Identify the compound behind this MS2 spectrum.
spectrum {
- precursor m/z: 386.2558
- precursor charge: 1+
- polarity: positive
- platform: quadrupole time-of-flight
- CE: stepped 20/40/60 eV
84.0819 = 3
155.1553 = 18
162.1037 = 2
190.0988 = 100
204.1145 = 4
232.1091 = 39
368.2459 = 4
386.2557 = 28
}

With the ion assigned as [M+H]+, the free molecule has mass 386.2558 - 1.0073 = 385.2485.
Mass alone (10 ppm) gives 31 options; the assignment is C21H31N5O2, error +1.9 ppm, RDBE 9.
Consistent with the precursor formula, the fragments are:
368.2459 C21H30N5O+, loss of water (H2O)
232.1091 C12H14N3O2+, loss of C9H18N2
204.1145 C11H14N3O+, loss of C10H18N2O
190.0988 C10H12N3O+, loss of C11H20N2O
155.1553 C9H19N2+, loss of C12H13N3O2
84.0819 C5H10N+, loss of C16H22N4O2
Correct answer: Cc1nn(C)c2[nH]c(=O)c(CCC(=O)N3CCC(CN4CCCC4)C3)c(C)c12 with formula C21H31N5O2
